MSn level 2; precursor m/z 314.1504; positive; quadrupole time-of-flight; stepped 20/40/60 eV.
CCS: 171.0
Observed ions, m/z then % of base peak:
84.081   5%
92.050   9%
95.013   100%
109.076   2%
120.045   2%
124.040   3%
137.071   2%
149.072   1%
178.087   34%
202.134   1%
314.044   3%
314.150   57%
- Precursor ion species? [M+H]+
- Best-fit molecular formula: C17H19N3O3
- Write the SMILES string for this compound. Cc1cccc(C(=O)NC2CCN(C(=O)c3ccoc3)CC2)n1
